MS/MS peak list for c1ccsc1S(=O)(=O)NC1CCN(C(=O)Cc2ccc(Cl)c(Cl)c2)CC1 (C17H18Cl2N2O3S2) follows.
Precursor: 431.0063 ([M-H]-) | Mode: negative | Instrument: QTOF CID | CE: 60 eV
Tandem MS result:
HIGH, >30%: 245.0434 161.9686 [C4H4NO2S2-] 82.9959 [C4H3S-]
MID, 5-30%: 187.9841 [C6H6NO2S2-] 96.9988 [C4H3NS-] 77.9656 [NO2S-] 63.9629 [O2S-]
LOW, <5%: 184.9568 [C8H3Cl2O-] 161.0379 158.9767 [C7H5Cl2-] 146.9573 [C4H3O2S2-] 97.0767 [C5H9N2-]
